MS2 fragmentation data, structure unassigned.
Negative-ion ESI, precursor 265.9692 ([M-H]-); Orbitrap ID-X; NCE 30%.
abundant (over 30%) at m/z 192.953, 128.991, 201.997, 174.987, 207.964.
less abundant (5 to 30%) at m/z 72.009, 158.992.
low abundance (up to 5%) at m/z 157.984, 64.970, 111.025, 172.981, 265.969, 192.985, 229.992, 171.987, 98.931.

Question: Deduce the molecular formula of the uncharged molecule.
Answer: C8H7ClFNO4S
Question: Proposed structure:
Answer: O=C(O)CNS(=O)(=O)c1ccc(F)cc1Cl
